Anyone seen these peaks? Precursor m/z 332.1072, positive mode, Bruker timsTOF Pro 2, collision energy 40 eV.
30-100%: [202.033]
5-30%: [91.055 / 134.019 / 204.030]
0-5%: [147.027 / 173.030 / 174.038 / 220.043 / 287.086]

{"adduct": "[M+H]+", "formula": "C16H17N3O3S", "smiles": "NC(=O)C1CN(C(=O)c2csc(Cc3ccccc3)n2)CCO1"}
